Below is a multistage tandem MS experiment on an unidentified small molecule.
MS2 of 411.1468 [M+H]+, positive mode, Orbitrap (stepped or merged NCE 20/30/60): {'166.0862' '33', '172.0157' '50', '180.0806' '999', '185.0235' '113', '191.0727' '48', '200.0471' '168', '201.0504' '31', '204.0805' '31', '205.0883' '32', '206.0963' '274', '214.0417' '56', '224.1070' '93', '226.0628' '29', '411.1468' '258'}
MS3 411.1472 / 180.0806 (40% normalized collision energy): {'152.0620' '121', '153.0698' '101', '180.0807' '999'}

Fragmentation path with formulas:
C23H24ClN2O3+, minus C10H14ClNO3 gives C13H10N+
formula	C23H23ClN2O3
smiles	COc1cc(NCC(O)Cn2c3ccccc3c3ccccc32)c(OC)cc1Cl
